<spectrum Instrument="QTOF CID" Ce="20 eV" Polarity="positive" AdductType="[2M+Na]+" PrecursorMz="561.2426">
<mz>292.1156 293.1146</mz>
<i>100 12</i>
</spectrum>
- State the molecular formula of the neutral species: C14H15N5O
